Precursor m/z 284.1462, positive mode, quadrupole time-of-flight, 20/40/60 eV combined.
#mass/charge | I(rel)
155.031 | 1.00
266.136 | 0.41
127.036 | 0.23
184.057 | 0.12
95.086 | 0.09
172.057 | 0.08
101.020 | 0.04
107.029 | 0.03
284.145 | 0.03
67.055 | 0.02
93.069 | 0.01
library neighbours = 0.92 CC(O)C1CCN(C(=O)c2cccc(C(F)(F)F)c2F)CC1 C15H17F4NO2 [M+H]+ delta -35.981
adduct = [M+H]+
formula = C15H19F2NO2
precursor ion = C15H20F2NO2+
fragments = 266.136 C15H18F2NO+, 155.031 C8H5F2O+, 127.036 C7H5F2+
neutral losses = H2O (water) to 266.136
smiles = Cc1cc(C(=O)NCC2CCCC(O)C2)c(F)cc1F
name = 2,4-difluoro-N-[(3-hydroxycyclohexyl)methyl]-5-methylbenzamide
